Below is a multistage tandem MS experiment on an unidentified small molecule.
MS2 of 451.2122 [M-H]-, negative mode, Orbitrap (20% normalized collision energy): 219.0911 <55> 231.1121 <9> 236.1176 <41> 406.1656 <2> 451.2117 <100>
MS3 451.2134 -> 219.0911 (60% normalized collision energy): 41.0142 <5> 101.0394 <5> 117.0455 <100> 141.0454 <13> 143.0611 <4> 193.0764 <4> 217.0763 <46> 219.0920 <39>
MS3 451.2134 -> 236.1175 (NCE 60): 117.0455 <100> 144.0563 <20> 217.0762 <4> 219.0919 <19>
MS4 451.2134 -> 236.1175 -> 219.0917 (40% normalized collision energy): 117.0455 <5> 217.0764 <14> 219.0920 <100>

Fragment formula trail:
C28H27N4O2- -(C13H16N2O2)-> C15H11N2-
C28H27N4O2- -(C13H13NO2)-> C15H14N3- -(H3N)-> C15H11N2-
Proposed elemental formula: C28H28N4O2
2D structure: CC(C)C(C(=O)NC(Cc1ccccc1)c1nc2ccccc2[nH]1)N1Cc2ccccc2C1=O
